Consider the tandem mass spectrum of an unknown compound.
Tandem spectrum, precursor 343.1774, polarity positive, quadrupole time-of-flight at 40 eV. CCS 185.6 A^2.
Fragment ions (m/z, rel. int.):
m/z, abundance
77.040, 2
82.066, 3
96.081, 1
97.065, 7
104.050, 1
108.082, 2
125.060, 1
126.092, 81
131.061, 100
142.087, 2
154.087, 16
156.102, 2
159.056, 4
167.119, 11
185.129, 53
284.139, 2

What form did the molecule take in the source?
[M+H]+
Which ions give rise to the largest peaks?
185.129 C9H17N2O2+; 131.061 C8H7N2+; 126.092 C7H12NO+
What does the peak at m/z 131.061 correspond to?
C8H7N2+
Fragment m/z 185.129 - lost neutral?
C9H6N2O
Best-fit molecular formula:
C18H22N4O3
How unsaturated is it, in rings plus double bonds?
10
Putative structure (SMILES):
CNC(=O)C12CCOCC1CN(C(=O)Cc1ccc3cn[nH]c3c1)C2
